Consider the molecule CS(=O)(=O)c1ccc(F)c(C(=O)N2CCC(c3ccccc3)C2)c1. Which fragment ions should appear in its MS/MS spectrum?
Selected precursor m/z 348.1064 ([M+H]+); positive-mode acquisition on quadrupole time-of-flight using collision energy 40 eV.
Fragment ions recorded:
strong (>30%): 201.0022 [C8H6FO3S+]
medium (5-30%): 131.0863 91.0551
weak (<5%): 348.1067 [C18H19FNO3S+] 122.0172 [C7H3FO+] 116.0624 [C9H8+]
